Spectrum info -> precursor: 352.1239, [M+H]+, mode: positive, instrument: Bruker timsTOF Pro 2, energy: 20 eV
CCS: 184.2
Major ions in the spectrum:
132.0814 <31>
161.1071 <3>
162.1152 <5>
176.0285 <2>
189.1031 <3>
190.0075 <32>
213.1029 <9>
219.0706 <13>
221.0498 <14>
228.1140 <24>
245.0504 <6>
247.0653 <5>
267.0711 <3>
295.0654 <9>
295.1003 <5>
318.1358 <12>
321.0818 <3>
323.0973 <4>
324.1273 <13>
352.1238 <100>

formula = C18H17N5OS
name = 4-methyl-1-[2-(pyrimidin-2-yl)-1,3-thiazole-5-carbonyl]-2,3,4,5-tetrahydro-1H-1,4-benzodiazepine
smiles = CN1CCN(C(=O)c2cnc(-c3ncccn3)s2)c2ccccc2C1
